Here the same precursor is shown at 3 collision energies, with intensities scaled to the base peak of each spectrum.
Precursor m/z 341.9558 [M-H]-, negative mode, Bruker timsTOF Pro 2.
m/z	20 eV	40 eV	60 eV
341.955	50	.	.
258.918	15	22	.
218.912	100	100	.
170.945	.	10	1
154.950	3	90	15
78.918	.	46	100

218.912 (C6H4BrO2S-) is most intense at low collision energy but is overtaken by 78.918 (Br-) at high collision energy.
Fragment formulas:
218.912 C6H4BrO2S-; 154.950 C6H4Br-; 78.918 Br-
Formula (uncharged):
C11H10BrN3O3S
Any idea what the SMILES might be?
O=S(=O)(Nc1noc(C2CC2)n1)c1ccc(Br)cc1
Any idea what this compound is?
4-bromo-N-(5-cyclopropyl-1,2,4-oxadiazol-3-yl)benzene-1-sulfonamide
